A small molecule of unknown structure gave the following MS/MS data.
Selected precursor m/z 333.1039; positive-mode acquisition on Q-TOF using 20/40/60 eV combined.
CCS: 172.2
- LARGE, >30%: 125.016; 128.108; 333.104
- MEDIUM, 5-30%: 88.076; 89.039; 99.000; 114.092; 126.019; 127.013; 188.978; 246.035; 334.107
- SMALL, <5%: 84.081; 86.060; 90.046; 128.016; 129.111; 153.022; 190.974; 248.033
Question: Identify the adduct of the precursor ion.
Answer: [M+H]+
Question: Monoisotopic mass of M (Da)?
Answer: 332.0961
Question: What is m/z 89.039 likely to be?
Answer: C7H5+
Question: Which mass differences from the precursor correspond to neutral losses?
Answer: C4H9NO (morpholine) to 246.035
Question: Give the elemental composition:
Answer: C14H21ClN2O3S
Question: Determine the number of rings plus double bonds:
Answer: 5
Question: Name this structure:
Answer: 3-chloro-2-methyl-N-[2-(morpholin-4-yl)propyl]benzene-1-sulfonamide
Question: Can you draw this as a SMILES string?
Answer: Cc1c(Cl)cccc1S(=O)(=O)NCC(C)N1CCOCC1
